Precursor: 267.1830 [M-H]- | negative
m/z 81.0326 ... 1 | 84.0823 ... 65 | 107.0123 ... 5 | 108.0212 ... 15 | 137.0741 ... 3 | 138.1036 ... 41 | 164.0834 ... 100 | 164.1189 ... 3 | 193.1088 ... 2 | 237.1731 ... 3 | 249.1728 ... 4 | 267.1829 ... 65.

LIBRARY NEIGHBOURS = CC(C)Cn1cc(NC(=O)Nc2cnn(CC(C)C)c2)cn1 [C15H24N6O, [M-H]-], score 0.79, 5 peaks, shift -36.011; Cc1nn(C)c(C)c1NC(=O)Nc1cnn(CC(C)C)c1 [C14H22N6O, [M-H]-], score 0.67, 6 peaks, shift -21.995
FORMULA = C13H24N4O2
FRAGMENTS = 164.0834 C8H10N3O-, 138.1036 C7H12N3-, 84.0823 C5H10N-
RDBE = 4
SMILES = CC(C)Cn1cc(NC(=O)N(CCO)C(C)C)cn1
INSTRUMENT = Bruker timsTOF Pro 2
COLLISION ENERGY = 20/40/60 eV combined
CCS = 172.9
